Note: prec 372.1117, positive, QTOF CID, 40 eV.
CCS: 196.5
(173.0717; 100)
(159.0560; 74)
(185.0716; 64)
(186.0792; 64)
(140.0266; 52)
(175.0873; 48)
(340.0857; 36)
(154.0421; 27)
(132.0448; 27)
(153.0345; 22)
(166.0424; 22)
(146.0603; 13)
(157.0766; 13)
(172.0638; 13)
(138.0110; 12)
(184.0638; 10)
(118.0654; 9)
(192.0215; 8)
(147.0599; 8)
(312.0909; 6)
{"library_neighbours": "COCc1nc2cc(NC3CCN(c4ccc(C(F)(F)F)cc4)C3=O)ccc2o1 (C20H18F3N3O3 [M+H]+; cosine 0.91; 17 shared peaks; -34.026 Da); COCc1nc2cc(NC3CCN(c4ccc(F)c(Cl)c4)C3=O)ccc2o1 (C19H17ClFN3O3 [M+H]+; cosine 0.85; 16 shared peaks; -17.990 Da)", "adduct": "[M+H]+", "neutral_mass": "371.1037", "formula": "C19H18ClN3O3", "fragments": "185.0716 C11H9N2O+, 173.0717 C10H9N2O+, 159.0560 C9H7N2O+", "smiles": "COCc1nc2cc(NC3CCN(c4ccc(Cl)cc4)C3=O)ccc2o1"}
